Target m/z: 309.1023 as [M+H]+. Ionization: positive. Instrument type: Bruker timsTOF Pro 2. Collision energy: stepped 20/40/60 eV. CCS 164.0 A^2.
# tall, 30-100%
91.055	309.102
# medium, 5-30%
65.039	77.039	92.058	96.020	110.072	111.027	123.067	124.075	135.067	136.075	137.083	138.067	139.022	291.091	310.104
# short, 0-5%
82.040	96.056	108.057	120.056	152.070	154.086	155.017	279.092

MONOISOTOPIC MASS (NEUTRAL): 308.0943. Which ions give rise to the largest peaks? 139.022 C7H7OS+, 138.067 C6H8N3O+, 137.083 C6H9N4+, 135.067 C6H7N4+, 123.067 C5H7N4+, 110.072 C5H8N3+, 96.020 C3H2N3O+, 91.055 C7H7+. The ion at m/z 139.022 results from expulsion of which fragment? C6H10N4O2. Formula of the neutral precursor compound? C13H16N4O3S. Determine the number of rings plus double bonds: 8. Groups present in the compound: sulfonamide, benzene ring. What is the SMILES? Cc1ccccc1S(=O)(=O)NC1CCOC1c1ncn[nH]1.
